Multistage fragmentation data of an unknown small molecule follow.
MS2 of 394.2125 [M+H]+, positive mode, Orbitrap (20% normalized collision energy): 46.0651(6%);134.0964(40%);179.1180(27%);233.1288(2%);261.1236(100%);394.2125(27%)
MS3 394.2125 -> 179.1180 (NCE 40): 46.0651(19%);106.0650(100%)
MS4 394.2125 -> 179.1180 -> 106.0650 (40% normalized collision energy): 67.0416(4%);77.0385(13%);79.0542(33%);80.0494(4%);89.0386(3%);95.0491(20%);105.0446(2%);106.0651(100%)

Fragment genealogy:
C23H28N3O3+ -(C13H13NO2)-> C10H15N2O+ -(C3H7NO)-> C7H8N+
Give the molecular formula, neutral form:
C23H27N3O3
SMILES:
CCc1ccccc1N1CC(C(=O)Nc2ccc(CC(=O)N(C)C)cc2)CC1=O
